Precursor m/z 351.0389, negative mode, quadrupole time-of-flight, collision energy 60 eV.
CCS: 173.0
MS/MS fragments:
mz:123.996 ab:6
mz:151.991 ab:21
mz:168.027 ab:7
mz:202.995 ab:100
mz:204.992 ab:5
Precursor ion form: [M-H]-. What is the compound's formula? C13H15ClF2N2O3S. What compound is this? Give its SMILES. O=C(Nc1ccc(Cl)c(S(=O)(=O)N2CCCCC2)c1)C(F)F.
